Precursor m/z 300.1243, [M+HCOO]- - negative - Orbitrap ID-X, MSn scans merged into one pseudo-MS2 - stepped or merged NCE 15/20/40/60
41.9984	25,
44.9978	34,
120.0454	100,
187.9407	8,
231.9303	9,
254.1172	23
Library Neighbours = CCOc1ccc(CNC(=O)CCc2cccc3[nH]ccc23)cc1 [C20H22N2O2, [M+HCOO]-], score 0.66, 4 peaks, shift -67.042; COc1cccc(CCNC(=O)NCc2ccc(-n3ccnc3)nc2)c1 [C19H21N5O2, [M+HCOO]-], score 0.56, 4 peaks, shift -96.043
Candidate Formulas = C16H17NO2 (+0.7 ppm), C6H15F2N7O2 (+2.2 ppm), C8H21N3O4S (+3.2 ppm); 10 CHNOPSFCl formulas within 5 ppm
Formula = C16H17NO2
Class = Benzenoids > Benzene and substituted derivatives > Phenethylamines
Smiles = C(=O)(NC(CO)Cc1ccccc1)c1ccccc1
Name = N-benzoylphenylalaninol
